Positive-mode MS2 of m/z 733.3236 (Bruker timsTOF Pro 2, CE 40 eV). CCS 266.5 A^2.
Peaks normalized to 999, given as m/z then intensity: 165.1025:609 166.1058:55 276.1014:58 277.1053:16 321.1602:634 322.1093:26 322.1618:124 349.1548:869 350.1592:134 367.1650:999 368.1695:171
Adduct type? [2M+H]+. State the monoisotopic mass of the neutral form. 366.1580. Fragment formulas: 367.1650 C21H23N2O4+, 349.1548 C21H21N2O3+, 321.1602 C20H21N2O2+. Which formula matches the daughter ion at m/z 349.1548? C21H21N2O3+. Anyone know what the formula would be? C21H22N2O4. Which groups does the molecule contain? carboxylic acid, amide, benzene ring. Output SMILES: c1ccc2c(c1)CC(CC(=O)Nc1cccc(C(=O)N(C)C)c1)(C(=O)O)C2.
